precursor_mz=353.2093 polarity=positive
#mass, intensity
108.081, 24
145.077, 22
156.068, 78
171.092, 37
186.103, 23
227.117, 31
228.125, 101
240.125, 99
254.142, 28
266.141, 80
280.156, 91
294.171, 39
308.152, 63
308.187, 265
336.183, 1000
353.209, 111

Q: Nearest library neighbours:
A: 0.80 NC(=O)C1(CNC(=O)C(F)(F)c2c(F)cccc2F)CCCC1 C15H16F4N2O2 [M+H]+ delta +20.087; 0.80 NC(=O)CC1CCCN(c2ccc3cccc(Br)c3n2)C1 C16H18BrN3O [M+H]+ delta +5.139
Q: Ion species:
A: [M+H]+
Q: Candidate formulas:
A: C18H28F4O2 (-1.5 ppm), C21H27F3O (+1.8 ppm), C19H24N6O (+2.5 ppm), C15H29FN2O6 (+3.0 ppm); 35 CHNOPSFCl formulas within 10 ppm
Q: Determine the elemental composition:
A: C19H24N6O
Q: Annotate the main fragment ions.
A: 336.183 C19H22N5O+, 308.187 C18H22N5+, 308.152 C17H18N5O+, 294.171 C17H20N5+, 280.156 C16H18N5+, 266.141 C15H16N5+, 240.125 C13H14N5+, 228.125 C12H14N5+
Q: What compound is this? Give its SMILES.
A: Cn1c(-c2cn(C)c3ccccc23)nnc1N1CCCC(CC(N)=O)C1
Q: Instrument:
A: Bruker timsTOF Pro 2
Q: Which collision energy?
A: 40 eV
Q: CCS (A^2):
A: 187.5
